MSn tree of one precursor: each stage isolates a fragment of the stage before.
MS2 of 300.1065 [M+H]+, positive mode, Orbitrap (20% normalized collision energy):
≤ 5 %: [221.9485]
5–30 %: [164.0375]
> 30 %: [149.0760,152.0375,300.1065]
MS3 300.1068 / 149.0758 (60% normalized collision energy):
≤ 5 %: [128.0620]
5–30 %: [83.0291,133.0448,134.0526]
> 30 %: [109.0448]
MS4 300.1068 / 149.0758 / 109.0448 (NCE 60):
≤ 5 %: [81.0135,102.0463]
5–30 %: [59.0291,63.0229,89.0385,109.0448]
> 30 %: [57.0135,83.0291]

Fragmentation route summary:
C14H19FNO3S+, minus C4H9NO3S gives C10H10F+, minus C3H4 gives C7H6F+
What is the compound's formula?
C14H18FNO3S
Compound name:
2-(ethanesulfonyl)-1-[2-(3-fluorophenyl)pyrrolidin-1-yl]ethan-1-one
Deduced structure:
CCS(=O)(=O)CC(=O)N1CCCC1c1cccc(F)c1
